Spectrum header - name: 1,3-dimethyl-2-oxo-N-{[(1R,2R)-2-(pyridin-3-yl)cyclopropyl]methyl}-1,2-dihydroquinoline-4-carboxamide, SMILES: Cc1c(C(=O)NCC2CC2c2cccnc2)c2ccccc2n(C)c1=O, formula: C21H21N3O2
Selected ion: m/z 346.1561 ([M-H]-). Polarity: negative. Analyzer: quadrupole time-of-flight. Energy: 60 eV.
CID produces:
157.053 / 100; 129.058 / 69; 142.065 / 15; 172.076 / 12; 142.072 / 6
CCS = 189.6
